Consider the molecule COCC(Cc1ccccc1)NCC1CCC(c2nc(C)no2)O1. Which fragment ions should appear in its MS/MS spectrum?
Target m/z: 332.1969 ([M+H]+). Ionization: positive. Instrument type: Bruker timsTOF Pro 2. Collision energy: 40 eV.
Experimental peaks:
strong (>30%): 91.0546 [C7H7+] 117.0703 [C9H9+]
medium (5-30%): 167.0819 [C8H11N2O2+]
weak (<5%): 115.0544 [C9H7+] 196.1085 [C9H14N3O2+] 111.0556 [C5H7N2O+] 112.0764 [C6H10NO+] 83.0495 [C5H7O+] 216.1389 [C14H18NO+] 300.1706 [C17H22N3O2+] 82.0655 [C5H8N+]
CCS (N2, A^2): 175.3
